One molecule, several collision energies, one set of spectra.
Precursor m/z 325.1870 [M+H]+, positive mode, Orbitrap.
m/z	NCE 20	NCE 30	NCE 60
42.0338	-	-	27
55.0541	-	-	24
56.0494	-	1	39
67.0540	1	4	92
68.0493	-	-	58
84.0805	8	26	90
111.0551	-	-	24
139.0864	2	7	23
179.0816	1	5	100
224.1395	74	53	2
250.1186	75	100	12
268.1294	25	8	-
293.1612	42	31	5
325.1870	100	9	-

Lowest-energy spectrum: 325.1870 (C15H25N4O4+) on top. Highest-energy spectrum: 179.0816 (C9H11N2O2+) on top.
fragments	293.1612 C14H21N4O3+; 268.1294 C12H18N3O4+; 250.1186 C12H16N3O3+; 224.1395 C11H18N3O2+; 179.0816 C9H11N2O2+; 139.0864 C7H11N2O+; 111.0551 C5H7N2O+; 84.0805 C5H10N+
formula	C15H24N4O4
smiles	COCCNC(=O)N1CCC(N2CC(=O)N(C3CC3)C2=O)CC1
